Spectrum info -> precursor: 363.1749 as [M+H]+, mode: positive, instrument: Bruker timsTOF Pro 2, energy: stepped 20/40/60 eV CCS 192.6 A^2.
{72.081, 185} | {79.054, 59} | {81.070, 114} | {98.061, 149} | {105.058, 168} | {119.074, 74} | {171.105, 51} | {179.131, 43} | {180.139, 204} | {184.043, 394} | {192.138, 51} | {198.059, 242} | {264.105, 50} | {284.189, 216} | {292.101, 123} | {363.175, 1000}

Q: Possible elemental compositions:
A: C13H25F3N2O6 (+3.2 ppm), C19H26N2O3S (+3.3 ppm), C16H28ClFN4S (-8.6 ppm), C11H25F3N6O2S (-9.8 ppm), C16H28Cl2N4O (+10.0 ppm); 72 CHNOPSFCl formulas within 10 ppm
Q: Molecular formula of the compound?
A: C19H26N2O3S
Q: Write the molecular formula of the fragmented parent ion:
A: C19H27N2O3S+
Q: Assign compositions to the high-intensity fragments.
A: 292.101 C15H18NO3S+; 284.189 C18H24N2O+; 198.059 C9H12NO2S+; 184.043 C8H10NO2S+; 180.139 C11H18NO+; 105.058 C7H7N+; 98.061 C5H8NO+; 72.081 C4H10N+
Q: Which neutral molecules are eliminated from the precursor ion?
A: C4H9N (pyrrolidine) to 292.101
Q: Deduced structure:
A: C1CC2(CCN1c1ccc(S(C)(=O)=O)cc1)CC2C(=O)N1CCCC1
